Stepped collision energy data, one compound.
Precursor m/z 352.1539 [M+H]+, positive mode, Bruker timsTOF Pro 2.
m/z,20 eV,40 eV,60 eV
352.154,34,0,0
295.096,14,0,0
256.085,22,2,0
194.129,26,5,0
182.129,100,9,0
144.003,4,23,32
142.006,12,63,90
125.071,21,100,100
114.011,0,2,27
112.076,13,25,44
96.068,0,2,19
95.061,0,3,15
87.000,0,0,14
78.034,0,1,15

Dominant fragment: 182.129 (C9H16N3O+) at low energy, 125.071 (C6H9N2O+) at high energy.
What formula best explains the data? C16H22ClN5O2
SMILES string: CN1CCOC(CNC(=O)c2cc(Cl)cn2C)C1c1ccnn1C
